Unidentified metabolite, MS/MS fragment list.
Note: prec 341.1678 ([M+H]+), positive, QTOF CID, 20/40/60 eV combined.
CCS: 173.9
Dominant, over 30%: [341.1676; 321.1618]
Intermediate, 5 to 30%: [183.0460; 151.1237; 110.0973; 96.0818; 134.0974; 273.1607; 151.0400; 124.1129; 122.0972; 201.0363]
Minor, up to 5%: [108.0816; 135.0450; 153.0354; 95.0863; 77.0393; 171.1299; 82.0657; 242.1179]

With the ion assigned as [M+H]+, the free molecule has mass 341.1678 - 1.0073 = 340.1605.
47 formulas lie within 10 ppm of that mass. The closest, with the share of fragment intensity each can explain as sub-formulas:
C17H22F2N2O3 +2.0 ppm, 99%
C13H21FN8S +3.3 ppm, 97%
C20H21FN2O2 +5.3 ppm, 97%
C15H22ClFN6 +7.9 ppm, 97%
The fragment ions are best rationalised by C17H22F2N2O3 (delta +2.0 ppm, RDBE 7).
Fragment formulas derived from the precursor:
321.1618 C17H22FN2O3+, loss of hydrogen fluoride (FH)
201.0363 C9H7F2O3+, loss of C8H16N2
183.0460 C9H8FO3+, loss of C8H15FN2
151.0400 C8H7O3+, loss of C9H16F2N2
124.1129 C8H14N+, loss of C9H9F2NO3
110.0973 C7H12N+, loss of C10H11F2NO3
96.0818 C6H10N+, loss of C11H13F2NO3
Fragment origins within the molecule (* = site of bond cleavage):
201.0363 *C(=O)c1ccc(OC)cc1OC(F)F
151.0400 *Oc1cc(OC)ccc1C(*)=O
124.1129 *CCC1(C*)CCCNC1
Output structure COc1ccc(C(=O)N2CCC3(CCCNC3)C2)c(OC(F)F)c1, formula C17H22F2N2O3.
